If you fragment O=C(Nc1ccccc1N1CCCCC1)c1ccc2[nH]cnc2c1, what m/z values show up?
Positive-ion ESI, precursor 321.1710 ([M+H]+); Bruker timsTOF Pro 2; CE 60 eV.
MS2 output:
90.034	24	C6H4N+
117.046	100	C7H5N2+
145.041	39	C8H5N2O+
171.092	2	C11H11N2+
